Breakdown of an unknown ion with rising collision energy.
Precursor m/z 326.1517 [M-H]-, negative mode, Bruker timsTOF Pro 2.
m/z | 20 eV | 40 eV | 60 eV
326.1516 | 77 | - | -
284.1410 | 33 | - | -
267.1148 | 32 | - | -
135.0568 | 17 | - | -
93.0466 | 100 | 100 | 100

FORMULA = C18H21N3O3
SMILES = C(=O)(CC(NC(C)=O)c1ccccc1OCC)Nc1ccncc1
